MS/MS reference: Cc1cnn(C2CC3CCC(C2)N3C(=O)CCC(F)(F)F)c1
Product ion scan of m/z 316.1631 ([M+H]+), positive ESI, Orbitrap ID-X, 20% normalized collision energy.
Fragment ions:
91.054 (4) "C7H7+"
110.096 (47) "C7H12N+"
234.110 (59) "C11H15F3NO+"
255.138 (3)
316.163 (100) "C15H21F3N3O+"
